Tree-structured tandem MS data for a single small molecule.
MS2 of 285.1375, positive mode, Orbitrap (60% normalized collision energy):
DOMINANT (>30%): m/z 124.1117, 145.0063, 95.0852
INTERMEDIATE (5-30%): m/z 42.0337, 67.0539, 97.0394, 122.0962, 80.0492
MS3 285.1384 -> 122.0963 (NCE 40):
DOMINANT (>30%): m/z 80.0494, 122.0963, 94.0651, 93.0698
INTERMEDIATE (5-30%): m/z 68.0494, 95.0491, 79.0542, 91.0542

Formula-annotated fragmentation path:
C12H21N4O2S+ -(C4H9N3O2S)-> C8H12N+
Question: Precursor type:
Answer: [M+H]+
Question: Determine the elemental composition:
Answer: C12H20N4O2S
Question: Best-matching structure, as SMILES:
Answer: Cc1[nH]ncc1S(=O)(=O)N1CC2CCCC(N)C2C1
